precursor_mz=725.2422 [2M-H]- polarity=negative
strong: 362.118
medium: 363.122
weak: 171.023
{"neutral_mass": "363.1253", "formula": "C17H21N3O4S", "smiles": "CCC(Cc1ccc(NS(=O)(=O)c2cnc3n2CCC3)cc1)C(=O)O", "instrument": "Bruker timsTOF Pro 2", "collision_energy": "20/40/60 eV combined", "ccs": "250.4"}
